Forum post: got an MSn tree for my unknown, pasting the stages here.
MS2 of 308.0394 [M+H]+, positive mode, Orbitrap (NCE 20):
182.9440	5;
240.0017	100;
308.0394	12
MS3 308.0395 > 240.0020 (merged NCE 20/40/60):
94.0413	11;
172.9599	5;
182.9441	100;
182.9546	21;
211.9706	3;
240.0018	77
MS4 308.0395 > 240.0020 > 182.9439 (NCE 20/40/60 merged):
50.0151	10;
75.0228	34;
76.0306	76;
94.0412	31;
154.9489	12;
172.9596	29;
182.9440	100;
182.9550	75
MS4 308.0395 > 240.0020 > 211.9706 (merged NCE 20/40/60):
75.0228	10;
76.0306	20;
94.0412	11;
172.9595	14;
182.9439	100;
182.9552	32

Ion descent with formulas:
C13H15BrN3O+ -(C3H4N2)-> C10H11BrNO+ -(C3H7N)-> C7H4BrO+
C13H15BrN3O+ -(C3H4N2)-> C10H11BrNO+ -(C2H4)-> C8H7BrNO+
{"formula": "C13H14BrN3O", "smiles": "O=C(NCCCn1ccnc1)c1ccccc1Br"}
